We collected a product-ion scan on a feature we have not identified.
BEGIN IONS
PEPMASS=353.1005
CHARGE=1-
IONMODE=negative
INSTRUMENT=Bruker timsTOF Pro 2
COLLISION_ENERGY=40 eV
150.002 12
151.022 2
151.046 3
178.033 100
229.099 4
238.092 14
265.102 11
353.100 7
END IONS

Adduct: [M-H]-
Neutral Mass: 354.1072
Formula: C16H22N2O3S2
Smiles: c1(C(=O)N2CCOCC2)c(NC(=O)CSC)sc2c1CCCC2
Name: 2-(methylsulfanyl)-N-[3-(morpholine-4-carbonyl)-4,5,6,7-tetrahydro-1-benzothiophen-2-yl]acetamide
